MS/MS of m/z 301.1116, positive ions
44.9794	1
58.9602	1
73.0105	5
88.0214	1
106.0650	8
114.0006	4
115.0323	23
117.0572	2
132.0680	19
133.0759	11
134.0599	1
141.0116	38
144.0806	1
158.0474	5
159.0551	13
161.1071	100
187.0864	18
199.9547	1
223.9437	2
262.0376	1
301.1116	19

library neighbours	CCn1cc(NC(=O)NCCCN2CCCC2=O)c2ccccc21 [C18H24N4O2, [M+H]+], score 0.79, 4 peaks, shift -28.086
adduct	[M+H]+
neutral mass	300.1045
formula	C15H16N4OS
fragments	187.0864 C11H11N2O+, 161.1071 C10H13N2+, 141.0116 C5H5N2OS+, 132.0680 C8H8N2+, 115.0323 C4H7N2S+
smiles	CCn1cc(NC(=O)Nc2nc(C)cs2)c2ccccc21
instrument	Orbitrap ID-X
collision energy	stepped or merged NCE 15/20/60
